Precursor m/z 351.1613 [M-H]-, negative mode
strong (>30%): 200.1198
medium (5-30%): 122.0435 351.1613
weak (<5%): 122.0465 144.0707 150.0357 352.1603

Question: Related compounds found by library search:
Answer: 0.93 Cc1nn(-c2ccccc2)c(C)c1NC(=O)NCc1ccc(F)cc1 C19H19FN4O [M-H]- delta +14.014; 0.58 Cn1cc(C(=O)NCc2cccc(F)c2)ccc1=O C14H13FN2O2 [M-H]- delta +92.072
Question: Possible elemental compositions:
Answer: C22H24O4 (+3.2 ppm), C16H26F2O6 (-3.3 ppm), C20H21FN4O (-3.9 ppm), C12H25F5N4S (-9.7 ppm); 58 CHNOPSFCl formulas within 10 ppm
Question: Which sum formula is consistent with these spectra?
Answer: C20H21FN4O
Question: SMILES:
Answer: c1(NC(=O)NCc2ccc(F)cc2)c(C)nn(-c2ccc(C)cc2)c1C
Question: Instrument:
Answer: Bruker timsTOF Pro 2
Question: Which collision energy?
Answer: 20 eV
Question: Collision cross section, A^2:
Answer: 196.0
